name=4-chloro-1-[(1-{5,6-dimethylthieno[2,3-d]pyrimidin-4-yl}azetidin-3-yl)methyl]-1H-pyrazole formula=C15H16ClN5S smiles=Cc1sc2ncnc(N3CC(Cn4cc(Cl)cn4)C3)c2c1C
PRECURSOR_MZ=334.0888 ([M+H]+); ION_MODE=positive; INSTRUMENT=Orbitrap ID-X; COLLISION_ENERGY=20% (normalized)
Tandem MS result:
155.0367 = 3 [C7H8ClN2+] | 192.0589 = 3 [C9H10N3S+] | 232.0901 = 14 [C12H14N3S+] | 334.0882 = 100 [C15H17ClN5S+]
